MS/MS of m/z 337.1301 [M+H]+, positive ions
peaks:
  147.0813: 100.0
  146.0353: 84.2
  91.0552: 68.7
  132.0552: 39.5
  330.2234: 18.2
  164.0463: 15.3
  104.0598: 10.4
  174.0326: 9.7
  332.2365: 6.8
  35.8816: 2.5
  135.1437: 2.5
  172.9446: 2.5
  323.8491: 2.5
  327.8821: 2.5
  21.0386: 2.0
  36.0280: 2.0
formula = C18H16N4O3
fragments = 147.0813 C10H11O+, 146.0353 C7H4N3O+, 132.0552 C7H6N3+, 91.0552 C7H7+
diagnostic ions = 91.0552 = benzyl/tropylium
smiles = COc1cccc2c1CCC2NC(=O)c1cc2c(=O)[nH]cnc2cn1
instrument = Bruker timsTOF Pro 2
collision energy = 40 eV
ccs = 265.4
